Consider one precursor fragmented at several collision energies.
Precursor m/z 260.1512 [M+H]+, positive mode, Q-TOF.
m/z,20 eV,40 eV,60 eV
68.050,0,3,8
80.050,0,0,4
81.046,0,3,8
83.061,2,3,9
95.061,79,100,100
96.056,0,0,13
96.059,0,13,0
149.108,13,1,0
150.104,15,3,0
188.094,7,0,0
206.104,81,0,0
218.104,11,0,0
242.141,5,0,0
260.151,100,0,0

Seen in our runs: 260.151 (C13H18N5O+) tops the low-energy scan, 95.061 (C5H7N2+) tops the high-energy scan.
Fragments: 218.104 C10H12N5O+, 206.104 C9H12N5O+, 150.104 C8H12N3+, 96.056 C4H6N3+, 95.061 C5H7N2+
Formula: C13H17N5O
Smiles: Cc1cnn(CC(=O)Nc2cnn(CC3CC3)c2)c1
